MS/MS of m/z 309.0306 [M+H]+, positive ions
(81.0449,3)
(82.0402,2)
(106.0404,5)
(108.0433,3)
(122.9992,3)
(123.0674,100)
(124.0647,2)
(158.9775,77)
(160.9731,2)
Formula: C13H10Cl2N4O
Smiles: c1(C#N)cn(C)nc1NC(=O)Cc1cccc(Cl)c1Cl
Instrument: Bruker timsTOF Pro 2
Collision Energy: 40 eV
Ccs: 165.5
